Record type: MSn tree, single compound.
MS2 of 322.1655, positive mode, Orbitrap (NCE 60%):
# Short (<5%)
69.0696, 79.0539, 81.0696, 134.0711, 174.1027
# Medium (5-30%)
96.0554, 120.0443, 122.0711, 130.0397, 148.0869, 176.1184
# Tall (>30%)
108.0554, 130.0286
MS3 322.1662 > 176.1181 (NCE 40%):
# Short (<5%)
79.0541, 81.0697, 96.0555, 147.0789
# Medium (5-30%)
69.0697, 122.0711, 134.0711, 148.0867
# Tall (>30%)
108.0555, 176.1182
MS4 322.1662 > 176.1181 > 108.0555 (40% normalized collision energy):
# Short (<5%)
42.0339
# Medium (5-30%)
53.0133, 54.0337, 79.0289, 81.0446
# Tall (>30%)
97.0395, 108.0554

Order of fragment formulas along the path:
C18H20N5O+ -(C8H6N2O)-> C10H14N3+ -(C5H8)-> C5H6N3+
{"adduct": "[M+H]+", "formula": "C18H19N5O", "smiles": "C1CC(CNC(=O)c2ccc(C#N)cc2)CCN1c1ncccn1"}
